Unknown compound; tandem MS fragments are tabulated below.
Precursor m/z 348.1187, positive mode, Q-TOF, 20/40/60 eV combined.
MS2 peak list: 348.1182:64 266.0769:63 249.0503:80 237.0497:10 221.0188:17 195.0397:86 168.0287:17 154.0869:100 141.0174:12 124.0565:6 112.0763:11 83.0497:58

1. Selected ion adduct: [M+H]+
2. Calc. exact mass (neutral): 347.1104
3. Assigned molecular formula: C17H18FN3O2S
4. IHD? 10
5. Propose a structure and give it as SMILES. CC1CC1C(=O)NCCC(=O)Nc1scnc1-c1ccc(F)cc1
6. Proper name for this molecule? N-[4-(4-fluorophenyl)-1,3-thiazol-5-yl]-3-[(2-methylcyclopropyl)formamido]propanamide
